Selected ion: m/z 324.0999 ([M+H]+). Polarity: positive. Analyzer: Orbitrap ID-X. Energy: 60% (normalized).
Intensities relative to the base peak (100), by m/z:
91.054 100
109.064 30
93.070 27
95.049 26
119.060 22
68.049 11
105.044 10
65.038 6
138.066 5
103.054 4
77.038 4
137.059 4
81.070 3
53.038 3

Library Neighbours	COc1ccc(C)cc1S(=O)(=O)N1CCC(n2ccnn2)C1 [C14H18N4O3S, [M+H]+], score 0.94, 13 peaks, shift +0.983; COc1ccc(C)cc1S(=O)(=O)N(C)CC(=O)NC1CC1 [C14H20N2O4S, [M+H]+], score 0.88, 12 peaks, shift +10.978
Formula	C14H17N3O4S
Fragments	109.064 C7H9O+, 105.044 C6H5N2+, 93.070 C7H9+, 91.054 C7H7+, 68.049 C4H6N+
Diagnostic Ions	77.038 = phenyl
Smiles	COc1ccc(C)cc1S(=O)(=O)N1CCC(c2ncon2)C1
